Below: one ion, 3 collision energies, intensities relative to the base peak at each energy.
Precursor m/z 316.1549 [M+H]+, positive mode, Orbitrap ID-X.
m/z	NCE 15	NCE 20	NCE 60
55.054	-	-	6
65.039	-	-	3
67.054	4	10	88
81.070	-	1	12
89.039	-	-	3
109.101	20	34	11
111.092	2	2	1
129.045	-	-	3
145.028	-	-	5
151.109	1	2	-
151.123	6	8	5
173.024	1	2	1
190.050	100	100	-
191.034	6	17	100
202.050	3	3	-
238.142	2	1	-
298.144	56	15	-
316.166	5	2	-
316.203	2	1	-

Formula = C18H21NO4
Smiles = O=C(NCC1(O)CCCCCC1)c1cc2ccccc2oc1=O
